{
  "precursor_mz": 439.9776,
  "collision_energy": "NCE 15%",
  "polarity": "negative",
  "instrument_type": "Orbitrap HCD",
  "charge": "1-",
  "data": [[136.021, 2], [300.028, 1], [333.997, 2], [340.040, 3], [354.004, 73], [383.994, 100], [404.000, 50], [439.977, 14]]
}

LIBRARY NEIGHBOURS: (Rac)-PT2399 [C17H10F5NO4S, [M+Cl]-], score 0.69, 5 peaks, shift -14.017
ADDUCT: [M+Cl]-
NEUTRAL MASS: 405.0094
CANDIDATE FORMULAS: C8H12F5N3O6S2 (-1.4 ppm), C16H8F5NO4S (-3.0 ppm), C16H15Cl2FNO4P (-4.4 ppm); 108 CHNOPSFCl formulas within 5 ppm
FORMULA: C16H8F5NO4S
CLASS: Ethers
SMILES: N#Cc1cc(F)cc(Oc2ccc3c(c2C(F)F)C(O)C(F)(F)S3(=O)=O)c1
NAME: HIF-2alpha-IN-1
